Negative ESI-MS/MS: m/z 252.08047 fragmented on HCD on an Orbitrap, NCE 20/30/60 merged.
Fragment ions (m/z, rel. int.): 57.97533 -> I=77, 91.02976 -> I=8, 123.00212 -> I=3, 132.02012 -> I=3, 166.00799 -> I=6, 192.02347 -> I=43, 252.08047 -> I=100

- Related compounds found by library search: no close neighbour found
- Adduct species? [M-H]-
- Computed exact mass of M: 253.0885
- Possible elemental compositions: C9H17FNO4P (-0.7 ppm), C11H15N3O2S (-3.0 ppm), C13H16ClNO2 (+3.1 ppm), C9H9F2N7 (-4.0 ppm), C11H12F5N (-4.9 ppm); 9 CHNOPSFCl formulas within 5 ppm
- Candidate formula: C11H15N3O2S
- Exercise: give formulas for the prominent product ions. 192.02347 C8H6N3OS-; 166.00799 C6H4N3OS-
- Fragment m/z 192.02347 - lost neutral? C3H8O
- What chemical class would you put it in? Organoheterocyclic compounds / Pyrrolopyrimidines
- Which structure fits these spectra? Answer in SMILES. CC(C)OCCn1c(=S)[nH]c(=O)c2[nH]ccc21
- What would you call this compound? Verdiperstat
